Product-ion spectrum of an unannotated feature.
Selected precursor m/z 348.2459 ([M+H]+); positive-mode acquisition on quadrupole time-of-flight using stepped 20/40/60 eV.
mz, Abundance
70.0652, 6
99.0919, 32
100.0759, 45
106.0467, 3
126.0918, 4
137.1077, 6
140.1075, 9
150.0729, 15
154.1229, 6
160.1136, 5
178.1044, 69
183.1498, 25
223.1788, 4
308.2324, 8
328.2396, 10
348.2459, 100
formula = C17H31F2N3O2
smiles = CC(C)CC(=O)N1CCN(CCC(C(F)F)N2CCOCC2)CC1
